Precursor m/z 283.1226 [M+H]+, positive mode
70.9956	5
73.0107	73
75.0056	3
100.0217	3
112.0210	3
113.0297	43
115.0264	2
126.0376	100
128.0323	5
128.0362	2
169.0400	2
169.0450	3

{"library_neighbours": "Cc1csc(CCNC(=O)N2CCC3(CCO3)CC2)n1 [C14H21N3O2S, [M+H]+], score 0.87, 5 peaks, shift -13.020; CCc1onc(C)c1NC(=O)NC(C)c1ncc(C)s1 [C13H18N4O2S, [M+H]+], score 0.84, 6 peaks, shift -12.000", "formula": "C12H18N4O2S", "fragments": "169.0450 C7H9N2OS+; 126.0376 C6H8NS+; 113.0297 C5H7NS+", "smiles": "O=C1CN(C(=O)NCCc2ncc(C)s2)CN1CC", "instrument": "Bruker timsTOF Pro 2", "collision_energy": "60 eV", "ccs": "168.3"}
